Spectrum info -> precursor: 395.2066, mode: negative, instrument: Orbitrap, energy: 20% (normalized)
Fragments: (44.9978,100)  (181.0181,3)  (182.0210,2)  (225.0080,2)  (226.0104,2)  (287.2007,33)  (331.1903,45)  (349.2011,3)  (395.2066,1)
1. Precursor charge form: [M+HCOO]-
2. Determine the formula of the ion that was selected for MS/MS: C21H31O7-
3. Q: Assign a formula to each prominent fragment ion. 331.1903 C20H27O4-; 287.2007 C19H27O2-; 44.9978 CHO2-
4. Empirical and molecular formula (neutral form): C20H30O5
5. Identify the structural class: Organoheterocyclic compounds > Lactones > Gamma butyrolactones
6. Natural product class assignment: Terpenoids; Diterpenoids
7. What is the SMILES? C=C1CCC2C(C)(CO)C(O)CCC2(C)C1CC=C1C(=O)OCC1O
8. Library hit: Andrographolide
